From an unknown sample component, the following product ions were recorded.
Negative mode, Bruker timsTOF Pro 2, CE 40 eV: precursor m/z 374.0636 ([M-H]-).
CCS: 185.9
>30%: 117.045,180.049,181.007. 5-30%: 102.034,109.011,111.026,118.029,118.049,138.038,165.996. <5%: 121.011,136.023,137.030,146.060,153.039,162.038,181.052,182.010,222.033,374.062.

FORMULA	C17H17N3O3S2
SMILES	N#Cc1ccc(S(=O)(=O)NCCC(=O)N2CCc3sccc3C2)cc1
